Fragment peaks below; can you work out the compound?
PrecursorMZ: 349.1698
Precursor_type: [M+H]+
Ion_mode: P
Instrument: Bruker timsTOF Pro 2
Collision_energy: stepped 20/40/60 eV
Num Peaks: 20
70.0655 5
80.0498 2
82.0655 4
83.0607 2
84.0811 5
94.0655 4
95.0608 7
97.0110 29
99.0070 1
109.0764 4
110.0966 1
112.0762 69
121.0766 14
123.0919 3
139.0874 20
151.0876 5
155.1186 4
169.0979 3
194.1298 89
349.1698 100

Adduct [M+H]+ -> M = 349.1698 - 1.0073 = 348.1625 Da
57 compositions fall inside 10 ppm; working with C17H24N4O2S (+1.5 ppm; RDBE 8).
Main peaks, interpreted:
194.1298 C10H16N3O+, loss of C7H9NOS
151.0876 C8H11N2O+, loss of C9H14N2OS
139.0874 C7H11N2O+, loss of C10H14N2OS
121.0766 C7H9N2+, loss of C10H16N2O2S
112.0762 C6H10NO+, loss of C11H15N3OS
97.0110 C5H5S+, loss of C12H20N4O2
95.0608 C5H7N2+, loss of C12H18N2O2S
84.0811 C5H10N+, loss of C12H15N3O2S
70.0655 C4H8N+, loss of C13H17N3O2S
Interpreted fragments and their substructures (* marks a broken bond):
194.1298 *CN1CCOC(Cn2cc(C)cn2)C1
121.0766 *CC(*)Cn1cc(C)cn1
112.0762 *CC1CN(C*)CCO1
97.0110 *Cc1ccsc1
The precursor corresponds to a C17H24N4O2S species with structure Cc1cnn(CC2CN(CC(=O)N(C)Cc3ccsc3)CCO2)c1.
